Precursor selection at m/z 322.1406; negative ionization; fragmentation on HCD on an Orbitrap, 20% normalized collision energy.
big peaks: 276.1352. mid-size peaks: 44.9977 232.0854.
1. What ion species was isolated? [M+HCOO]-
2. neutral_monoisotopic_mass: 277.1426
3. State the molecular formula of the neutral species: C14H19N3O3
4. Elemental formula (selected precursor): C15H20N3O5-
5. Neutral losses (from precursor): CH2O2 (formic acid from the adduct) to 276.1352
6. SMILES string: NCCOc1ccc(NC(=O)C2CCC(=O)NC2)cc1
